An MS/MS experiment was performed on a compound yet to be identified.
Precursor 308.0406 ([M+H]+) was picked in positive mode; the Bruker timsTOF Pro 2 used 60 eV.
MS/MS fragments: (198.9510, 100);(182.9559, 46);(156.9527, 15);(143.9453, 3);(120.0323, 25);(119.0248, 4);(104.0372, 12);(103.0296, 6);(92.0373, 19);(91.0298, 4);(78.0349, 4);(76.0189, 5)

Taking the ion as [M+H]+, the neutral mass is 308.0406 - 1.0073 = 307.0333 Da.
Elemental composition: C13H14BrN3O, +4.2 ppm, RDBE 8.
The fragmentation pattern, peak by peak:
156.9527 C5H4BrN+, loss of C8H11N2O
120.0323 C6H4N2O+, loss of C7H11BrN
104.0372 C6H4N2+, loss of C7H11BrNO
103.0296 C6H3N2+, loss of C7H12BrNO
92.0373 C5H4N2+, loss of C8H11BrNO
91.0298 C5H3N2+, loss of C8H12BrNO
78.0349 C5H4N+, loss of C8H11BrN2O
76.0189 C5H2N+, loss of C8H13BrN2O
Taken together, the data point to c1(-c2cncc(Br)c2)noc(C2CCCC2C)n1 (C13H14BrN3O).
